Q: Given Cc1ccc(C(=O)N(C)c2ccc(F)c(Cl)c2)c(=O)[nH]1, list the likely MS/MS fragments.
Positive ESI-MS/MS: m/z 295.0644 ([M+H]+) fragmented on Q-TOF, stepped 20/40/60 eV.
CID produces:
136.040;100 C7H6NO2+
108.045;12
80.050;10 C5H6N+
Collision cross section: 161.8
